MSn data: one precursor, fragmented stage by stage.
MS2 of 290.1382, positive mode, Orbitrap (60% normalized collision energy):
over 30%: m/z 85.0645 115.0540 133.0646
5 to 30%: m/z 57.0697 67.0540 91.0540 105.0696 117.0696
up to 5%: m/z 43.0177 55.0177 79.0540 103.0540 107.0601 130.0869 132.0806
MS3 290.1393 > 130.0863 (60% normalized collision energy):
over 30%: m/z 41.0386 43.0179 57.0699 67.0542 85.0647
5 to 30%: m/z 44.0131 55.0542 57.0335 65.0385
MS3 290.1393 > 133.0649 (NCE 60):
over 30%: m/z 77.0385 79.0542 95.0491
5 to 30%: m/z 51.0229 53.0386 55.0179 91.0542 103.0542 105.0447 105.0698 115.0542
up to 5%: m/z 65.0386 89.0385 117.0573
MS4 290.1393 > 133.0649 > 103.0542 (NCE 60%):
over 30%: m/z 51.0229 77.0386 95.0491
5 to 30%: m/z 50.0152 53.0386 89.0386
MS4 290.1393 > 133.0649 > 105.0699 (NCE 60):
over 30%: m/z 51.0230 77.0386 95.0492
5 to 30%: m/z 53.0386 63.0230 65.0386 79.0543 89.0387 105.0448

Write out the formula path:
C16H20NO4+ -(C10H8O2)-> C6H12NO2+
C16H20NO4+ -(C7H11NO3)-> C9H9O+ -(CH2O)-> C8H7+
C16H20NO4+ -(C7H11NO3)-> C9H9O+ -(CO)-> C8H9+
Q: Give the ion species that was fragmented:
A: [M+H]+
Q: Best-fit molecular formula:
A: C16H19NO4
Q: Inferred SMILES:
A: O=C(NC1(C(=O)O)CCc2ccccc21)C1CCCCO1
